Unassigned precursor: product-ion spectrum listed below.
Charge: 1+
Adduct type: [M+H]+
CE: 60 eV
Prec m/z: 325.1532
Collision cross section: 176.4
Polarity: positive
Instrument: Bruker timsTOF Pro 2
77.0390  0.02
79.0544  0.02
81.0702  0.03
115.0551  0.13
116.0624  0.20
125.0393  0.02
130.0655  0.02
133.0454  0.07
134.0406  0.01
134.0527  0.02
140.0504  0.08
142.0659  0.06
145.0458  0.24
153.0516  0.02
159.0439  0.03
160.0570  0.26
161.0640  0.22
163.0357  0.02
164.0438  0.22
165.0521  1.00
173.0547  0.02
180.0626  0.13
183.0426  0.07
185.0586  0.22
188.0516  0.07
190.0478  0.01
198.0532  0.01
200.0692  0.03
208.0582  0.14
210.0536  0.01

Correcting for [M+H]+, the parent compound comes out at 325.1532 - 1.0073 = 324.1459 Da.
For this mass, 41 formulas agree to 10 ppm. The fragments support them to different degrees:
C17H19F3N2O +3.0 ppm, 100%
C17H22F2N2S -3.9 ppm, 83%
C20H18F2N2 +6.5 ppm, 89%
Alternative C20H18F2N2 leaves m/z 185.0586 unexplained; C17H19F3N2O annotates it as C10H8F3+.
Most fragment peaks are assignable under C17H19F3N2O, so it is kept (+3.0 ppm, RDBE 8).
Which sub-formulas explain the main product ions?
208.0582 C11H8F2NO+, loss of C6H12FN
188.0516 C11H7FNO+, loss of C6H13F2N
185.0586 C10H8F3+, loss of C7H12N2O
161.0640 C10H8FN+, loss of C7H12F2NO
116.0624 C9H8+, loss of C8H12F3N2O
Fragment-to-structure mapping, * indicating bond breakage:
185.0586 *CCc1c(C*)cccc1C(F)(F)F
ID: NC1CC(C(=O)N2CCc3c(cccc3C(F)(F)F)C2)C2CC12  FORMULA: C17H19F3N2O
The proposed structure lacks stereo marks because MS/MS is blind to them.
